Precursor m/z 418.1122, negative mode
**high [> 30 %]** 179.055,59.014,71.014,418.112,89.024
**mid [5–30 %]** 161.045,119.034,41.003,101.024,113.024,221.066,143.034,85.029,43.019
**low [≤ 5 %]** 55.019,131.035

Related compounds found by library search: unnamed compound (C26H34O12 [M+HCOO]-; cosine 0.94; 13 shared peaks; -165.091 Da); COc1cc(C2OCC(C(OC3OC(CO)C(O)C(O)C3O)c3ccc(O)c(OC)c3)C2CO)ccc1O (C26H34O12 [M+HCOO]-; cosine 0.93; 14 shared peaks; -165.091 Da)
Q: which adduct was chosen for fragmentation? [M+Cl]-
MONOISOTOPIC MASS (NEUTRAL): 383.1428
Assigned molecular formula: C14H25NO11
Formula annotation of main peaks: 179.055 C6H11O6-, 71.014 C3H3O2-, 59.014 C2H3O2-
Moieties: amide, alcohol, glycoside
Structure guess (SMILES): C(O)C1OC(O)C(NC(C)=O)C(O)C1OC1OC(CO)C(O)C(O)C1O
Compound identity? N-acetyllactosamine
Which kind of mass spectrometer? Orbitrap ID-X, MSn scans merged into one pseudo-MS2
Energy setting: stepped or merged NCE 20/30/40/60
